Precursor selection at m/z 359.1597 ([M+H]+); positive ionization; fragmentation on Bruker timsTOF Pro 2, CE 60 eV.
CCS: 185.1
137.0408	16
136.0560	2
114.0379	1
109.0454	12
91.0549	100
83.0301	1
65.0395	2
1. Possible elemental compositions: C20H23FN2OS (+2.5 ppm), C14H25F3N2O3S (-3.8 ppm), C12H20ClFN10 (-5.8 ppm); 75 CHNOPSFCl formulas within 10 ppm
2. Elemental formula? C20H23FN2OS
3. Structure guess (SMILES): C(=O)(NCC1CSCCN1Cc1ccccc1)c1ccc(C)c(F)c1
